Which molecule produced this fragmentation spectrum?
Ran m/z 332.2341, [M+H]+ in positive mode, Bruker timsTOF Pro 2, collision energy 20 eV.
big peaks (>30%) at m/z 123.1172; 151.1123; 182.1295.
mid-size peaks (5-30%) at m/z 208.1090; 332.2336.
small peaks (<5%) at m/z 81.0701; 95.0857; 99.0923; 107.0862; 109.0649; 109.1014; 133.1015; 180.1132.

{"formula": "C19H29N3O2", "smiles": "CC(C)=CC1C(C(=O)N2CCN(Cc3cc(C)on3)CC2)C1(C)C"}
